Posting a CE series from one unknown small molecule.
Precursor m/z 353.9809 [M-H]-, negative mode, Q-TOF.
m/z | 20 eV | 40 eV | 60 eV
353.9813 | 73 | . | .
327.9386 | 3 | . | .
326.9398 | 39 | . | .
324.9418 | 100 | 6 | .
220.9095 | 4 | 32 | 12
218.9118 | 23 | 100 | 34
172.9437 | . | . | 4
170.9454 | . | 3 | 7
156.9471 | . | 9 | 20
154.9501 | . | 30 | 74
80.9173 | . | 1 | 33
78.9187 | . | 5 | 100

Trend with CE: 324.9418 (C12H8BrNO3S-) dominant early, 78.9187 (Br-) dominant late.
1. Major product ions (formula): 324.9418 C12H8BrNO3S-; 218.9118 C6H4BrO2S-; 154.9501 C6H4Br-; 78.9187 Br-
2. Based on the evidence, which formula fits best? C14H14BrNO3S
3. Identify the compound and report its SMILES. CCOc1ccc(NS(=O)(=O)c2ccc(Br)cc2)cc1
